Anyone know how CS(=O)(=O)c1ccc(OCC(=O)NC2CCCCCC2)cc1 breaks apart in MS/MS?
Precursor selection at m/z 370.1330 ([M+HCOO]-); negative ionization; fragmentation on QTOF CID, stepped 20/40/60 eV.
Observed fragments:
(171.012,100)  (324.127,52)  (155.988,22)  (266.122,9)  (108.021,7)
(92.026,5)
CCS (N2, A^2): 191.1
